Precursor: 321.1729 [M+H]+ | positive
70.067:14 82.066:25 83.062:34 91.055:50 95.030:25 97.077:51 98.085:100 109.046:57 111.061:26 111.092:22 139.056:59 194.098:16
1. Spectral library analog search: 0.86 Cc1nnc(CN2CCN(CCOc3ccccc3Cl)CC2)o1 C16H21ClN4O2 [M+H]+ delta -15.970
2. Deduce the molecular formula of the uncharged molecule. C16H21FN4O2
3. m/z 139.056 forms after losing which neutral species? C8H14N4O
4. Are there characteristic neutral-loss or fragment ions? 109.046 = fluorobenzyl
5. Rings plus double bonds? 8
6. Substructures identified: tertiary amine, benzene ring, piperazine, aryl fluoride
7. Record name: 4-[2-(2-fluorophenoxy)ethyl]-1-methyl-2-(3-methyl-1,2,4-oxadiazol-5-yl)piperazine
8. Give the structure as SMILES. Cc1noc(C2CN(CCOc3ccccc3F)CCN2C)n1
9. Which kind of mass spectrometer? Bruker timsTOF Pro 2
10. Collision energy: 60 eV
11. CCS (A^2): 176.5
